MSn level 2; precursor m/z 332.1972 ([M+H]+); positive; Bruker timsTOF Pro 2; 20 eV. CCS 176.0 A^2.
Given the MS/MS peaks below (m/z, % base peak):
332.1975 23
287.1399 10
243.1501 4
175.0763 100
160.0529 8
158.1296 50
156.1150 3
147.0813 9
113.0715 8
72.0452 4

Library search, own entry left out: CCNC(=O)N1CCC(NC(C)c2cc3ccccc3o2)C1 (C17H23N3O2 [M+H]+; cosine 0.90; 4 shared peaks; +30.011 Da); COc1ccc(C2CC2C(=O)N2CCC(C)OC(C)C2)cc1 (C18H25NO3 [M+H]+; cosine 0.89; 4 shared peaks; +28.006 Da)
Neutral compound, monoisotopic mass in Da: 331.1896
Formula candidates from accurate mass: C18H25N3O3 (+1.0 ppm), C15H29ClF3NO (+2.9 ppm), C12H26N7O2P (+4.1 ppm); 24 CHNOPSFCl formulas within 10 ppm
Formula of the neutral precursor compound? C18H25N3O3
Identify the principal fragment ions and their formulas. 287.1399 C16H19N2O3+, 175.0763 C11H11O2+, 158.1296 C7H16N3O+
Which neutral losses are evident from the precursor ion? C2H7N (dimethylamine or ethylamine) to 287.1399
Molecular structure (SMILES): COc1ccc(C2CC2C(=O)N2CCN(C(=O)N(C)C)CC2)cc1
